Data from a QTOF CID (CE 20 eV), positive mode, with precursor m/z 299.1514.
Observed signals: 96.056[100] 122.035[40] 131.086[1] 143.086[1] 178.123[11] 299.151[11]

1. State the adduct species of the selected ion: [M+H]+
2. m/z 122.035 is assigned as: C5H4N3O+
3. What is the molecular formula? C16H18N4O2
4. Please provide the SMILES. O=C(NCC1CCOC1c1ccccc1)Nc1ccnnc1
